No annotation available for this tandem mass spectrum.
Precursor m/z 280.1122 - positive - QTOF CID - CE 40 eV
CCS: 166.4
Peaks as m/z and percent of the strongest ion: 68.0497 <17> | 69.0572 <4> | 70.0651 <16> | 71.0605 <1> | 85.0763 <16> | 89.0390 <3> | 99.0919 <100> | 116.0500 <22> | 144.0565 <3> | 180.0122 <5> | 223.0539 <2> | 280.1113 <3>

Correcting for [M+H]+, the parent compound comes out at 280.1122 - 1.0073 = 279.1049 Da.
Mass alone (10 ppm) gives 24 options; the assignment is C13H17N3O2S, error +2.8 ppm, RDBE 7.
Explained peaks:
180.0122 C8H6NO2S+, loss of C5H12N2
116.0500 C8H6N+, loss of C5H12N2O2S
99.0919 C5H11N2+, loss of C8H7NO2S
85.0763 C4H9N2+, loss of C9H9NO2S
70.0651 C4H8N+, loss of C9H10N2O2S
69.0572 C4H7N+, loss of C9H11N2O2S
68.0497 C4H6N+, loss of C9H12N2O2S
Spectrum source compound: Cc1cc(C#N)ccc1S(=O)(=O)N1CCCNCC1, C13H17N3O2S.
